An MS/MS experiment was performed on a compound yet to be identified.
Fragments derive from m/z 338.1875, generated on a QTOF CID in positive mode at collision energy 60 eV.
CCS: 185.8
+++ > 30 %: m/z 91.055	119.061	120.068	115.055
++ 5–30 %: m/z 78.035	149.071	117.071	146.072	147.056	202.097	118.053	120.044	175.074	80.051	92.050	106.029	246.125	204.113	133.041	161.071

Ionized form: [M+H]+
Candidate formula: C20H23N3O2
Enter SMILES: C=CCNC(=O)c1ccc(N2CCOC(Cc3ccccc3)C2)nc1
